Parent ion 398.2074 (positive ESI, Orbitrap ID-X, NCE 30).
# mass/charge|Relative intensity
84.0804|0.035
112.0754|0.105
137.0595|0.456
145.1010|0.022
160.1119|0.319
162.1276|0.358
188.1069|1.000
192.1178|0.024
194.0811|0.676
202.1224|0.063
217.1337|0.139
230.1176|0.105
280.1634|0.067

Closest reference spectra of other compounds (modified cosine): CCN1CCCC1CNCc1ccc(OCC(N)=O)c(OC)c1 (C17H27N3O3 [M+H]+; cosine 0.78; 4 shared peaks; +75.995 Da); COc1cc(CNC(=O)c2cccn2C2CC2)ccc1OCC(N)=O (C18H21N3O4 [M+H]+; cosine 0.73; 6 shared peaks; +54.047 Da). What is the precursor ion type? [M+H]+. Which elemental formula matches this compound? C22H27N3O4. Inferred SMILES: COc1cc(CNC(=O)N2CCCC2Cc2ccccc2)ccc1OCC(N)=O.
